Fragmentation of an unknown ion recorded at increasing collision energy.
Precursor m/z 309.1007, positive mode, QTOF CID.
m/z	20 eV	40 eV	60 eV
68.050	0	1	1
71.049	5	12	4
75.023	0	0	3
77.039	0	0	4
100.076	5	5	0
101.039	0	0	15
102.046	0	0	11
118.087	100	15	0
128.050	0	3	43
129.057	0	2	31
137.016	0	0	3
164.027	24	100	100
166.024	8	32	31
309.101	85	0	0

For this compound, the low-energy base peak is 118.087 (C5H12NO2+) and the high-energy base peak is 164.027 (C9H7ClN+).
{"adduct": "[M+H]+", "fragments": "164.027 C9H7ClN+, 129.057 C9H7N+, 128.050 C9H6N+, 118.087 C5H12NO2+, 101.039 C8H5+, 71.049 C4H7O+", "formula": "C15H17ClN2O3", "smiles": "COCC1(O)CN(C(=O)Cc2c[nH]c3cccc(Cl)c23)C1"}
